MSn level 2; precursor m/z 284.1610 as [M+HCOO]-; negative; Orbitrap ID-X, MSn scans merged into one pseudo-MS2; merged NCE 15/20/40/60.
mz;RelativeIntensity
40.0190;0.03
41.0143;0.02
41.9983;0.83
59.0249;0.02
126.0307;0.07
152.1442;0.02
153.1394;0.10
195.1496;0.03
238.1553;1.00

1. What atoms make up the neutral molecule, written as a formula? C12H21N3O2
2. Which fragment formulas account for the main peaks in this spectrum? 238.1553 C12H20N3O2-; 126.0307 C4H4N3O2-; 41.9983 CNO-; 40.0190 C2H2N-
3. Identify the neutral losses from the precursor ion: CH2O2 (formic acid from the adduct) to 238.1553
4. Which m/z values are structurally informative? 41.9983 = cyanate
5. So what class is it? Organoheterocyclic compounds > Diazines > Pyrimidines and pyrimidine derivatives
6. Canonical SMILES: CCCCCCCCNc1cc(=O)[nH]c(=O)[nH]1
